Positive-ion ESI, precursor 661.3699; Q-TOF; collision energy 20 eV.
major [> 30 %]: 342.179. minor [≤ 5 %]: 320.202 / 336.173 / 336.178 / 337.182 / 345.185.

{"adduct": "[2M+Na]+", "formula": "C17H25N3O3", "precursor_ion": "C34H50N6NaO6+", "rdbe": "7"}
